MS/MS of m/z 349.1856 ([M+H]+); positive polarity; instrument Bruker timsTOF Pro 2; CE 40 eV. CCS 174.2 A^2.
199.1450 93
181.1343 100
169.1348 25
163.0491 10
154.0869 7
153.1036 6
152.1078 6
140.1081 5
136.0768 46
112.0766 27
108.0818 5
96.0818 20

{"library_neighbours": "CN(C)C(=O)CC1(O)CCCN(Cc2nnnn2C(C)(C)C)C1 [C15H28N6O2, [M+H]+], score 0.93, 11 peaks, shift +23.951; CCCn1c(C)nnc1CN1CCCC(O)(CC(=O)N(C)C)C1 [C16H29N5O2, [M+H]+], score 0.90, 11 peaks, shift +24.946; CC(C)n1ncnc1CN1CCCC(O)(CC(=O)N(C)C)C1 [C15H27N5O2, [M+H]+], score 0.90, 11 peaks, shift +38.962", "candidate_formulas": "C12H24F4N4O3 (-0.4 ppm), C15H23F3N4O2 (+2.9 ppm), C15H26F2N4OS (-3.5 ppm), C17H24N4O4 (-4.1 ppm); 43 CHNOPSFCl formulas within 10 ppm", "formula": "C15H23F3N4O2", "rdbe": "5", "smiles": "N(C)(C)C(=O)CC1(O)CCCN(Cc2nccn2CC(F)(F)F)C1"}
